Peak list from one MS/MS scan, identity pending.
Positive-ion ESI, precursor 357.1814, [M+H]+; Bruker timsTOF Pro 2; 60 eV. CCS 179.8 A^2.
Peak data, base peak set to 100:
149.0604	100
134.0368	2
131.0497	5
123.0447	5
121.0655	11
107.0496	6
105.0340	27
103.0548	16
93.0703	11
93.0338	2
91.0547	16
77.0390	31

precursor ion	C20H25N2O4+
fragments	149.0604 C9H9O2+, 105.0340 C7H5O+, 103.0548 C8H7+, 91.0547 C7H7+, 77.0390 C6H5+
diagnostic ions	91.0547 = benzyl/tropylium; 77.0390 = phenyl
formula	C20H24N2O4
rdbe	10
groups	methoxy, tertiary amine, benzene ring, pyridine, pyrrolidine
name	3-{[(2S,4R)-1-[(2,3-dihydro-1,4-benzodioxin-5-yl)methyl]-4-methoxypyrrolidin-2-yl]methoxy}pyridine
smiles	COC1CC(COc2cccnc2)N(Cc2cccc3c2OCCO3)C1
